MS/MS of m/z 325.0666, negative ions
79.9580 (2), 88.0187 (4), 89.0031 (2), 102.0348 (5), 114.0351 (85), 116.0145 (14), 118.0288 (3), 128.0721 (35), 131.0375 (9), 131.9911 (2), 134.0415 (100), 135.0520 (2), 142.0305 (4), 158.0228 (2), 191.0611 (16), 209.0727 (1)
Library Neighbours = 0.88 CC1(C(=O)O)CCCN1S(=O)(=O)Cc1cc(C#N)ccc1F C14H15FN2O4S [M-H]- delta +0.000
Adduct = [M-H]-
Formula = C14H15FN2O4S
Fragments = 134.0415 C8H5FN-; 128.0721 C6H10NO2-; 114.0351 C8H4N-; 102.0348 C7H4N-
Smiles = CC1CCC(C(=O)O)N1S(=O)(=O)Cc1cc(C#N)ccc1F
Name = rac-(2R,5R)-1-[(5-cyano-2-fluorophenyl)methanesulfonyl]-5-methylpyrrolidine-2-carboxylic acid
Instrument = Bruker timsTOF Pro 2
Collision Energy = 60 eV
Ccs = 167.1
